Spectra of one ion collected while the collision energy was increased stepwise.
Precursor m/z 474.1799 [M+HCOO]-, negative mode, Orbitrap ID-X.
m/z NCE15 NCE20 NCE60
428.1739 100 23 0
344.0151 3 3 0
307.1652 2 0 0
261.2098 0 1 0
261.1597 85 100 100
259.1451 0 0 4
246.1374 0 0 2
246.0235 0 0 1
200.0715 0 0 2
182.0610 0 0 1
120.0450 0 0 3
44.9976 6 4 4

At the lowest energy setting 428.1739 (C23H27ClN3O3-) is the base peak; at the highest, 261.1597 (C15H21N2O2-) is.
FRAGMENTS	428.1739 C23H27ClN3O3-; 261.1597 C15H21N2O2-
FORMULA	C23H28ClN3O3
SMILES	COc1cccc(CNC(=O)C2(C)CCN(C(=O)Nc3ccc(C)c(Cl)c3)CC2)c1
NAME	N1-(3-CHLORO-4-METHYLPHENYL)-N4-[(3-METHOXYPHENYL)METHYL]-4-METHYLPIPERIDINE-1,4-DICARBOXAMIDE
